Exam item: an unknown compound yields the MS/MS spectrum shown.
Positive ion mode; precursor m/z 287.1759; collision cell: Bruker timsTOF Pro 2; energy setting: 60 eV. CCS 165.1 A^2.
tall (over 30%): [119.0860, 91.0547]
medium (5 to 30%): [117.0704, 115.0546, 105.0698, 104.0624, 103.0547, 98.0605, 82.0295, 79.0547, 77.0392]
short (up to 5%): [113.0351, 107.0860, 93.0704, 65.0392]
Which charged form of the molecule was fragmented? [M+H]+. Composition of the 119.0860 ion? C9H11+. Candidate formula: C17H22N2O2. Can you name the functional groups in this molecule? imide, urea, benzene ring. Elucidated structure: Cc1cc(C)cc(CC(C)N2C(=O)NC3(CCC3)C2=O)c1.
